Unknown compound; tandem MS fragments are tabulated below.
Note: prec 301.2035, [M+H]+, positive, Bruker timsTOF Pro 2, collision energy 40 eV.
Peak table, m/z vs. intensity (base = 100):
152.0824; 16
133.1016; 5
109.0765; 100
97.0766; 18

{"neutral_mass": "300.1950", "precursor_ion": "C17H25N4O+", "fragments": "152.0824 C7H10N3O+, 133.1016 C10H13+, 109.0765 C6H9N2+, 97.0766 C5H9N2+", "formula": "C17H24N4O", "rdbe": "8", "groups": "urea; benzene ring; pyrazole", "smiles": "Cc1c(CNC(=O)NCc2cccc(C(C)C)c2)cnn1C"}
